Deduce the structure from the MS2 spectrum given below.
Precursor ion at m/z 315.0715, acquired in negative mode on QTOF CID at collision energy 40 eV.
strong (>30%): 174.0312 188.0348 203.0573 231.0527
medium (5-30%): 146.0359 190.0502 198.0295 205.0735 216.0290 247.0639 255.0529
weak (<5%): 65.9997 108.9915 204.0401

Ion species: [M-H]-. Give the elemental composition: C12H11F3N4O3. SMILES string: Cn1c(=O)c2cc(NC(=O)CC(F)(F)F)cnc2n(C)c1=O.
